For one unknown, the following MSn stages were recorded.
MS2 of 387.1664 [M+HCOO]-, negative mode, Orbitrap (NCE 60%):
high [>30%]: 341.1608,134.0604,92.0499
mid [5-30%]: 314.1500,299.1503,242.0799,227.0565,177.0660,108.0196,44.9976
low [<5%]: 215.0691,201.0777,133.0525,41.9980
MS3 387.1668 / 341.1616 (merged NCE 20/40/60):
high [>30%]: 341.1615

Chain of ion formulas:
C19H23N4O5-, minus CH2O2 gives C18H21N4O3-
Empirical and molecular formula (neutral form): C18H22N4O3
Putative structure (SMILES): n1(CC2CCOCC2)cc(NC(=O)c2ccc(NC(C)=O)cc2)cn1
